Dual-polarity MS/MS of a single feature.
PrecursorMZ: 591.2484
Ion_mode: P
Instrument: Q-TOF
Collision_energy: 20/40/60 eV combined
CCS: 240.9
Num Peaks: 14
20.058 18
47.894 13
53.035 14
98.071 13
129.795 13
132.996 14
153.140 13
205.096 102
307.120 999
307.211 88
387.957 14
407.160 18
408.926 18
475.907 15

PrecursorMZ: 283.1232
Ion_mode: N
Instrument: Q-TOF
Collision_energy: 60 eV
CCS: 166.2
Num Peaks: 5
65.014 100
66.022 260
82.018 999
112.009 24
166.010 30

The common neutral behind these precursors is 284.1296 from 591.2484 as [2M+Na]+, 284.1305 from 283.1232 as [M-H]-.
1. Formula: C12H20N4O2S
2. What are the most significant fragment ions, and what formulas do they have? from the [M-H]- precursor, 66.022 C3H2N2-, 65.014 C3HN2-
3. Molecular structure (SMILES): O=S(=O)(c1ncc[nH]1)N1CCCC1CN1CCCC1
